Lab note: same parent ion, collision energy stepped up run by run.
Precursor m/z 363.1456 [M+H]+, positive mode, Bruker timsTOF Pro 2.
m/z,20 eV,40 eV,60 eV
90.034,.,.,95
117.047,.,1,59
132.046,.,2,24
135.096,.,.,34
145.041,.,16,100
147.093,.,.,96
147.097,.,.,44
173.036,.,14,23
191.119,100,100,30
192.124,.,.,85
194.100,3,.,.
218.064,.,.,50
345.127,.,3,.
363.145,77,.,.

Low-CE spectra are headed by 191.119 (C11H15N2O+); high-CE spectra are headed by 145.041 (C8H5N2O+).
fragments	191.119 C11H15N2O+, 173.036 C9H5N2O2+, 147.093 C9H11N2+, 145.041 C8H5N2O+, 132.046 C8H6NO+, 117.047 C7H5N2+, 90.034 C6H4N+
formula	C20H18N4O3
smiles	O=C(Nc1cccc(N2CCCCC2=O)c1)c1n[nH]c2ccccc2c1=O
